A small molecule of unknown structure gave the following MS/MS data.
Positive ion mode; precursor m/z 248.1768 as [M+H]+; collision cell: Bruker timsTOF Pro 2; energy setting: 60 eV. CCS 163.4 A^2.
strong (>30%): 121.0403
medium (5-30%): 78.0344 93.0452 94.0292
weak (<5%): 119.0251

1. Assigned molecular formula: C14H21N3O
2. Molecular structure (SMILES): CC1CCCC(C)N(C(=O)Nc2cccnc2)C1
